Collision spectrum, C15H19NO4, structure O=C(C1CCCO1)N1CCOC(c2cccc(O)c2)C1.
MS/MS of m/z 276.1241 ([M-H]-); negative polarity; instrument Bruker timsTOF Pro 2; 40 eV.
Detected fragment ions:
Tall, >30%: 121.0292	135.0452	160.0401	276.1237	178.0875
Medium, 5-30%: 115.0395	248.0921	107.0500	87.0089	148.0763	123.0449	132.0460	119.0502	156.0664	93.0350	106.0423	160.0751
Short, <5%: 176.0712	92.0272
Collision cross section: 170.5
